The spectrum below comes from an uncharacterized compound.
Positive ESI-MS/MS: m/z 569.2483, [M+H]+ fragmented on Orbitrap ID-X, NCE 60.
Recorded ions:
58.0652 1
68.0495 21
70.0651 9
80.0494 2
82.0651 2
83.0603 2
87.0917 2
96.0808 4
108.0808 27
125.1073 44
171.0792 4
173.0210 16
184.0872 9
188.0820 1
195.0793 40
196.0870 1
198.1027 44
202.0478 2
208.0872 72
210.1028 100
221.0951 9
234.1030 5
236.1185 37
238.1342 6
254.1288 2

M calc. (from [M+H]+): 569.2483 - 1.0073 = 568.2410 Da
Mass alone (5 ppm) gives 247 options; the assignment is C29H31F3N6O3, error +0.1 ppm, RDBE 16.
Fragment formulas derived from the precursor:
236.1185 C15H14N3+, loss of C14H18F3N3O3
210.1028 C13H12N3+, loss of C16H20F3N3O3
208.0872 C13H10N3+, loss of C16H22F3N3O3
198.1027 C12H12N3+, loss of C17H20F3N3O3
125.1073 C7H13N2+, loss of C22H19F3N4O3
Formula C29H31F3N6O3 - structure O=C(NCC(=O)N1CCC(NC2CCC(O)(c3ccc(-c4ncccn4)cn3)CC2)C1)c1cccc(C(F)(F)F)c1.
